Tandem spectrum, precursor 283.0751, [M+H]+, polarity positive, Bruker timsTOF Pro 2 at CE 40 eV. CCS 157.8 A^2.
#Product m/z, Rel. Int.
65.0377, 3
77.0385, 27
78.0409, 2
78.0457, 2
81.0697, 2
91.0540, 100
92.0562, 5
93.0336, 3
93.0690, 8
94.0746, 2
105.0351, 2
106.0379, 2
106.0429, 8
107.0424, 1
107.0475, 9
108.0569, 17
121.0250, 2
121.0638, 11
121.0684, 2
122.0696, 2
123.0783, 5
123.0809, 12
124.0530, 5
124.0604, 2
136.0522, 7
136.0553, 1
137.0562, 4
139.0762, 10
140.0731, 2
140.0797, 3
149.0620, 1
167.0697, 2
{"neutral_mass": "282.0674", "candidate_formulas": "C12H14N2O4S (+1.4 ppm), C10H16FO6P (+3.4 ppm), C10H19O5PS (-4.5 ppm), C13H7FN6O (+4.6 ppm), C10H11FN6OS (-7.4 ppm); 45 CHNOPSFCl formulas within 10 ppm", "formula": "C12H14N2O4S", "smiles": "COc1cc(S(=O)(=O)n2cccn2)c(OC)cc1C"}
